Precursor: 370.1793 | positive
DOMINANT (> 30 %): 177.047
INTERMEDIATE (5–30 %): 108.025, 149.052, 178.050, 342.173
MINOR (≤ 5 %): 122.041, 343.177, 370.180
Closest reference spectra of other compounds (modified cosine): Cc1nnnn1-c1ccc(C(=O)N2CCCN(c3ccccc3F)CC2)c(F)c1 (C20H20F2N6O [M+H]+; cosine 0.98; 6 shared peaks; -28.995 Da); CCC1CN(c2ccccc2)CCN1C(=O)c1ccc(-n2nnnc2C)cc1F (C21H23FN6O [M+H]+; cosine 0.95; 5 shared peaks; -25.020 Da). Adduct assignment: [M+H]+. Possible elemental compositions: C18H20FN7O (+1.9 ppm), C10H27N9O2S2 (-2.4 ppm), C9H23F4N7O4 (-7.4 ppm), C15H30ClFN3O2P (-7.6 ppm); 61 CHNOPSFCl formulas within 10 ppm. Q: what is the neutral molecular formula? C18H20FN7O. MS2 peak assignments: 108.025 C6H3FN+. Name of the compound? 1-[2-fluoro-4-(5-methyl-1H-1,2,3,4-tetrazol-1-yl)benzoyl]-4-[(1H-imidazol-2-yl)methyl]piperidine. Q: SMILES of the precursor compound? Cc1nnnn1-c1ccc(C(=O)N2CCC(Cc3ncc[nH]3)CC2)c(F)c1. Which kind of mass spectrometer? Bruker timsTOF Pro 2. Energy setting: 20/40/60 eV combined. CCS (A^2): 193.7.
